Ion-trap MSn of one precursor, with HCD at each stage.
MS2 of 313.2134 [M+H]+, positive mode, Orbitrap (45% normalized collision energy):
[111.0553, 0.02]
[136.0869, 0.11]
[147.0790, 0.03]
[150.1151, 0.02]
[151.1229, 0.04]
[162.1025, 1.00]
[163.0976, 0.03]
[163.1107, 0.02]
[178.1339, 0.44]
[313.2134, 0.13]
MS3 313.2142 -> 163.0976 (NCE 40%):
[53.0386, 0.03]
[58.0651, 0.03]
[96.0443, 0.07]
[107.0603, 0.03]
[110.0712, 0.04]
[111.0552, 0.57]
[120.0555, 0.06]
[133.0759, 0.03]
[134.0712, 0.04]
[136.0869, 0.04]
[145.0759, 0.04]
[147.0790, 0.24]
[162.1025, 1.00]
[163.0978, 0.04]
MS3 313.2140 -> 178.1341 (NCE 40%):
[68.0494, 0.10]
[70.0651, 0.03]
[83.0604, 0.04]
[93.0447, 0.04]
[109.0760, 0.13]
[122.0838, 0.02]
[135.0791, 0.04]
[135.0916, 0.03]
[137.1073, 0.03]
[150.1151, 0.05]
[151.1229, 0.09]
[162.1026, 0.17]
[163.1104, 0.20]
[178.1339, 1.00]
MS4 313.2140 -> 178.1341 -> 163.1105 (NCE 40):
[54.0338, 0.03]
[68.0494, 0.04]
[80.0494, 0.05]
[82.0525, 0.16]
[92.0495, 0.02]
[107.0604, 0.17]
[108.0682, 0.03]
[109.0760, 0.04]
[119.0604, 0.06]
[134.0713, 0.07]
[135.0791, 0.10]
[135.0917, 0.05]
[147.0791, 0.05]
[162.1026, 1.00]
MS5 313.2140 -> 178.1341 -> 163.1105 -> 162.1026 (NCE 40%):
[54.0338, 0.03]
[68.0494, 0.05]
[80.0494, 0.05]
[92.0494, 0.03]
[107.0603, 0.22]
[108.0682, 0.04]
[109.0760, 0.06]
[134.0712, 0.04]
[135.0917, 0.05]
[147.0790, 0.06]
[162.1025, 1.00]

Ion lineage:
C17H25N6+ -(C9H14N2)-> C8H11N4+
C17H25N6+ -(C7H9N3)-> C10H16N3+ -(CH3)-> C9H13N3+ -(H)-> C9H12N3+
MolecularFormula: C17H24N6
SMILES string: Cc1cnc(N2CCN(c3cc(C)nc(C(C)C)n3)CC2)nc1
